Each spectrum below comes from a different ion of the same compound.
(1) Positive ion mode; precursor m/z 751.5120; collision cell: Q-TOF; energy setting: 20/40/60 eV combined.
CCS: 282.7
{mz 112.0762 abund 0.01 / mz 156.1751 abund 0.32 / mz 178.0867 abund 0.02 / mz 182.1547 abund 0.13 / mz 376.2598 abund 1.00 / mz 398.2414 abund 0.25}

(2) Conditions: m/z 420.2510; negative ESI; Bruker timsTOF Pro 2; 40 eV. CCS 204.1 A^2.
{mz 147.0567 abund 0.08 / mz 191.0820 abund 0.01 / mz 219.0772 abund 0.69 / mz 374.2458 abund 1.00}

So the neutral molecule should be 375.2524 from 751.5120 as [2M+H]+, 375.2528 from 420.2510 as [M+HCOO]-.
formula: C21H33N3O3
fragments: from the [M+HCOO]- precursor, 374.2458 C21H32N3O3-, 219.0772 C11H11N2O3-, 147.0567 C8H7N2O-
smiles: COCC(=O)Nc1cccc(CNC(=O)N2CCC(C)(C)CC(C)(C)C2)c1
